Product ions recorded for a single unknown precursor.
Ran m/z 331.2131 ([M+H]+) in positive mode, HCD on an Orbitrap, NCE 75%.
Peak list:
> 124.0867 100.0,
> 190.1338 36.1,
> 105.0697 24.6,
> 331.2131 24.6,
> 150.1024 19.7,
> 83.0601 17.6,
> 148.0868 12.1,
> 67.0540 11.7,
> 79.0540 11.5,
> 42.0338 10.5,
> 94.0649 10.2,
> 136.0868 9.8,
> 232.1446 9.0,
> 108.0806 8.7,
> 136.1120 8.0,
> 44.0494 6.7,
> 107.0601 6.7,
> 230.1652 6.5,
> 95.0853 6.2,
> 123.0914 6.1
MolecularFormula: C18H26N4O2. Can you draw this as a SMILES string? Cc1cc(N2C3CCC2CC2(C3)CN(C)C(=O)C(C)O2)nc(C)n1.
